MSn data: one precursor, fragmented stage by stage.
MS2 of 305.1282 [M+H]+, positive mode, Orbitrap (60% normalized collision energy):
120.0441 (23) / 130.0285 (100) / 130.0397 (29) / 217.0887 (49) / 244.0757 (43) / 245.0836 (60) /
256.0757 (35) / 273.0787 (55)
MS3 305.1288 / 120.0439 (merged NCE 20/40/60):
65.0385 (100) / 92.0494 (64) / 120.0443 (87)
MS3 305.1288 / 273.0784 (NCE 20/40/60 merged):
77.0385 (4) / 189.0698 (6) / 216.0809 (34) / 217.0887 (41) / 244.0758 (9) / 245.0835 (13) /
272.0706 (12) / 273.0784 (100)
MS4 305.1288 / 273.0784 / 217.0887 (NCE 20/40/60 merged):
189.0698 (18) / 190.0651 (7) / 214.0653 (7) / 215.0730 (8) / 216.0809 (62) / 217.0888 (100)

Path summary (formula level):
C19H17N2O2+, minus C12H11NO gives C7H6NO+
C19H17N2O2+, minus CH6N gives C18H11NO2+, minus C2O2 gives C16H11N+
Formula	C19H16N2O2
Smiles	COc1ccc(C=Nc2ccccc2C(N)=O)c2ccccc12
